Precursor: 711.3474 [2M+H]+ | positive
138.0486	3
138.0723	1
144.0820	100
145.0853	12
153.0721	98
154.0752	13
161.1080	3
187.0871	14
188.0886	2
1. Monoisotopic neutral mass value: 355.1696
2. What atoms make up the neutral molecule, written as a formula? C20H22FN3O2
3. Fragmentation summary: 187.0871 C11H11N2O+
4. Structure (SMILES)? COc1ccc(C(C)NC(=O)NCCc2c[nH]c3ccccc23)cc1F
5. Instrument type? Bruker timsTOF Pro 2
6. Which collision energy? 60 eV
7. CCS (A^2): 259.7
